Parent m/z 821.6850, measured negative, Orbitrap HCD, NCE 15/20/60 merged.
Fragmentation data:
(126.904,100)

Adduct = [M+HCOO]-
Formula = C15H11I4NO4
Precursor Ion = C16H12I4NO6-
Class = Carboxylic acids and derivatives / Amino acids, peptides, and analogues
Groups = carboxylic acid; phenol; primary amine; benzene ring
Name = L-thyroxine
Smiles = NC(Cc1cc(I)c(Oc2cc(I)c(O)c(I)c2)c(I)c1)C(=O)O
Reported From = Homo sapiens
